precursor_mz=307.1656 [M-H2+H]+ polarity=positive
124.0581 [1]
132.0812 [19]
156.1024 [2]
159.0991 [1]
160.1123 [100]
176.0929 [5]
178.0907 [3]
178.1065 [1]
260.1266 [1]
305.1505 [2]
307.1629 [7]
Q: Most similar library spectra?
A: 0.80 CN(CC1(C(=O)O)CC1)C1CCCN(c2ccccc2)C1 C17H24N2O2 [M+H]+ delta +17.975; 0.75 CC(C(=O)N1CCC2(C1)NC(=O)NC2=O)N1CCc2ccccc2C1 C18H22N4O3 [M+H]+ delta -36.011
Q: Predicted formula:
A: C17H20N6
Q: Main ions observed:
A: 176.0929 C8H10N5+; 160.1123 C11H14N+; 132.0812 C9H10N+
Q: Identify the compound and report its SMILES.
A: Cc1cc(NCCN2CCCc3ccccc32)n2ncnc2n1
Q: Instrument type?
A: Bruker timsTOF Pro 2
Q: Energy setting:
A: 20 eV
Q: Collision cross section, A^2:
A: 162.7
